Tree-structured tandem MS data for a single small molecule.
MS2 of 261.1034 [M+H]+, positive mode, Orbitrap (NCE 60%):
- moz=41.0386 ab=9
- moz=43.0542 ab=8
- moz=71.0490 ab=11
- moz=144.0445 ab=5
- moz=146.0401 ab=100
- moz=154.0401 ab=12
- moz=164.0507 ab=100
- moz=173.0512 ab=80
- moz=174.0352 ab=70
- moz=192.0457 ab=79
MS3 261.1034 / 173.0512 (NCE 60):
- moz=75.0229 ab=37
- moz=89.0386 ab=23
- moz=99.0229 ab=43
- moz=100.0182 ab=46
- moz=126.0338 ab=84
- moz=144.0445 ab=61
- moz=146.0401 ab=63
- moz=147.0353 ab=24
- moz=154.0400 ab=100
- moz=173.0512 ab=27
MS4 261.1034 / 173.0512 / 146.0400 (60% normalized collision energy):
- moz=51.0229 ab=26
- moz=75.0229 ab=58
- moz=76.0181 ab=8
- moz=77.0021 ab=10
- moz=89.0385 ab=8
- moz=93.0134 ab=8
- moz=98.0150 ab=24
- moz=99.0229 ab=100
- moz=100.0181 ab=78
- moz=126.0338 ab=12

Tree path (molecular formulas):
C14H14FN2O2+, minus C4H8O2 gives C10H6FN2+, minus CHN gives C9H5FN+
Which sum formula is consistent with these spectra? C14H13FN2O2
Assigned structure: C1OCCC1NC(=O)c1cc(F)cc2cccnc12
